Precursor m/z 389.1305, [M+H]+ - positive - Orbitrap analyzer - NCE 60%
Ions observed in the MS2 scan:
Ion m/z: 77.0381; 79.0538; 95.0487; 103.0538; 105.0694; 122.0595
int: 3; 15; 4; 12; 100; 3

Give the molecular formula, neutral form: C23H20N2O2S. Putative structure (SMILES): Oc1ccc(-c2csc(=Nc3ccccc3)n2CCc2ccccc2)c(O)c1.
